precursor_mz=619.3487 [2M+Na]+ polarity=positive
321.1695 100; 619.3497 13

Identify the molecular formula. C17H22N4O
Formula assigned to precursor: C34H44N8NaO2+
Instrument: Bruker timsTOF Pro 2
Which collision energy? 20 eV
CCS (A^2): 257.9
